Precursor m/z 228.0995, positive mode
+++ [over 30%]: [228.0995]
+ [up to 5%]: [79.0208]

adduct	[M+Na]+
formula	C12H15NO2
instrument	Orbitrap ID-X
collision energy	NCE 20/30/60 merged
